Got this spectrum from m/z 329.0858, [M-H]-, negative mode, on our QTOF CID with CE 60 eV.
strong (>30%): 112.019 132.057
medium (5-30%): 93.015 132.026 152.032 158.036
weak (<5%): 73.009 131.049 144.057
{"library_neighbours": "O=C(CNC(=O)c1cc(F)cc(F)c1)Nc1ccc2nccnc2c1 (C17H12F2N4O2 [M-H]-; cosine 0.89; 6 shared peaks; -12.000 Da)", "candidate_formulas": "C16H12F2N4O2 (+0.7 ppm), C15H17ClF2N2O2 (-4.8 ppm), C9H17F3N6S2 (+6.8 ppm), C17H21Cl2FO (-6.9 ppm); 79 CHNOPSFCl formulas within 10 ppm", "formula": "C16H12F2N4O2", "fragments": "158.036 C8H4N3O-; 152.032 C8H4F2N-; 132.057 C7H6N3-; 132.026 C8H3FN-", "rdbe": "12", "groups": "amide, benzene ring, imidazole, aryl fluoride", "smiles": "c1cccc2nc(NC(=O)CNC(=O)c3cc(F)cc(F)c3)[nH]c12"}
